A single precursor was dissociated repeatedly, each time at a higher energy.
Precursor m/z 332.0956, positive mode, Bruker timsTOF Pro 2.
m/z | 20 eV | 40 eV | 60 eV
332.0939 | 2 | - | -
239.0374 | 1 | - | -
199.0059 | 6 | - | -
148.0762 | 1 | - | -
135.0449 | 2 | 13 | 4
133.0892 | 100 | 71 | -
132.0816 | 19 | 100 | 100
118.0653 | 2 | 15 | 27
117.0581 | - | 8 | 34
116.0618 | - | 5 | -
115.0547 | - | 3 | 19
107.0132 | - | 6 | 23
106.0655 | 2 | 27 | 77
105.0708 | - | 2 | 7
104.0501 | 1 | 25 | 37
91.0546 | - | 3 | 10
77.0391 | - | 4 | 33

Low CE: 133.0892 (C9H11N+) most intense. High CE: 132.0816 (C9H10N+) most intense.
What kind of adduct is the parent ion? [M+H]+. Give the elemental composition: C17H17NO4S. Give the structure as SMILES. C=CCN(c1ccccc1)S(=O)(=O)c1ccc2c(c1)OCCO2.
